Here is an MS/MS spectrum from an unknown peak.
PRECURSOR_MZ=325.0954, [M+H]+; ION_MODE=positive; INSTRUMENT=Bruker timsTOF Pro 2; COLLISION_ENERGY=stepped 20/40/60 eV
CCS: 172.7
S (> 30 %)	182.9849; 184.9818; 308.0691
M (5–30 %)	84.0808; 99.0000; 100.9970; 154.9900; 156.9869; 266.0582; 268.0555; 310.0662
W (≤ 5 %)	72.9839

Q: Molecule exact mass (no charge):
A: 324.0877
Q: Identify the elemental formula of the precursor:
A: C15H18ClN2O4+
Q: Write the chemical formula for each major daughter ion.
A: 308.0691 C15H15ClNO4+; 266.0582 C13H13ClNO3+; 182.9849 C8H4ClO3+; 154.9900 C7H4ClO2+; 99.0000 C5H4Cl+; 84.0808 C5H10N+
Q: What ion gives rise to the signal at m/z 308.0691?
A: C15H15ClNO4+
Q: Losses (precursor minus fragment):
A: H3N (ammonia) to 308.0691
Q: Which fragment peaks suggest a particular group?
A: 84.0808 = tetrahydropyridinium (piperidine type)
Q: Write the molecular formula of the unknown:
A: C15H17ClN2O4
Q: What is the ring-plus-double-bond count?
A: 8
Q: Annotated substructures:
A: amide; benzene ring; piperidine; aryl chloride
Q: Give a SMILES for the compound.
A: NC(=O)CC1CCCCN1C(=O)c1cc(Cl)c2c(c1)OCO2
